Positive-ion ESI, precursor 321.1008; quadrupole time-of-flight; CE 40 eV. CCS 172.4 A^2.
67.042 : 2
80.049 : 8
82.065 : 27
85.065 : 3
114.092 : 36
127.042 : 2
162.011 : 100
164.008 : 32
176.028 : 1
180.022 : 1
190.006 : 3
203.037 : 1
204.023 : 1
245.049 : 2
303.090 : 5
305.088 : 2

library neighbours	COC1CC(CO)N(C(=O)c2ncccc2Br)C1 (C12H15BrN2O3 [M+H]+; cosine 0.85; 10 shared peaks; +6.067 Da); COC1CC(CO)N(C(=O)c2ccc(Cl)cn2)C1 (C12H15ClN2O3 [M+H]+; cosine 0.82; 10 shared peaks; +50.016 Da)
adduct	[M+H]+
neutral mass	320.0928
formula	C16H17ClN2O3
smiles	COC1CC(CO)N(C(=O)c2ccc3ccc(Cl)cc3n2)C1
